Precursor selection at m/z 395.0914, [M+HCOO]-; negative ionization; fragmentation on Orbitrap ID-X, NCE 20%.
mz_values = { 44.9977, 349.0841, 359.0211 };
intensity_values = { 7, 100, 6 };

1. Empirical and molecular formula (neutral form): C19H15ClN4O
2. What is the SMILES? Nc1n[nH]c2cc(-c3ccc(=O)n(Cc4cccc(Cl)c4)c3)ccc12
